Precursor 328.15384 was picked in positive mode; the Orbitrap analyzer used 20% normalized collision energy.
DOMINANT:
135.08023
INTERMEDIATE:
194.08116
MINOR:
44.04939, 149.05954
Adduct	[M+H]+
Formula	C19H21NO4
Groups	amide; methoxy; benzene ring
Name	2-(2,3-dihydro-1,4-benzodioxin-6-yl)-N-[1-(4-methoxyphenyl)ethyl]acetamide
Smiles	COc1ccc(C(C)NC(=O)Cc2ccc3c(c2)OCCO3)cc1
